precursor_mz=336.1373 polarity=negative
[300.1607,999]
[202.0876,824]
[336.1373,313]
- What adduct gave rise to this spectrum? [M+Cl]-
- What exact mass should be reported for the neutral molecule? 301.1678
- Which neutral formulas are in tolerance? C18H23NO3 (+0.3 ppm), C11H23N7OS (-1.9 ppm), C12H24N5O2P (+3.8 ppm); 11 CHNOPSFCl formulas within 5 ppm
- Predicted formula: C18H23NO3
- Assigned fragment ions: 300.1607 C18H22NO3-, 202.0876 C12H12NO2-
- What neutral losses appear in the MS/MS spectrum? ClH (hydrogen chloride) to 300.1607
- Predicted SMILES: Cc1ccc(C)c(NC(=O)C2CC(=O)OC23CCCCC3)c1
- Which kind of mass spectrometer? Orbitrap ID-X
- Collision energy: 15% (normalized)
